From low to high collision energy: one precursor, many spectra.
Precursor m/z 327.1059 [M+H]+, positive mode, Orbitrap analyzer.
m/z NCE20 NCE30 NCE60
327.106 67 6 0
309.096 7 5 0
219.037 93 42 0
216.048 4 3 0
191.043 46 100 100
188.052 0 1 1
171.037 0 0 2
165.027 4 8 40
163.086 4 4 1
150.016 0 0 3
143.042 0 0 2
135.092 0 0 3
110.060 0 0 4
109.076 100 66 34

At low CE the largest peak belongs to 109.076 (C6H9N2+); by high CE, 191.043 (C7H6F3N2O+) is largest.
Interpreted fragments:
219.037 C8H6F3N2O2+; 191.043 C7H6F3N2O+; 165.027 C5H4F3N2O+; 109.076 C6H9N2+
So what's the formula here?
C14H13F3N4O2
Putative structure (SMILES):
Cc1ccc(NC(=O)C(C)n2nc(C(F)(F)F)ccc2=O)nc1
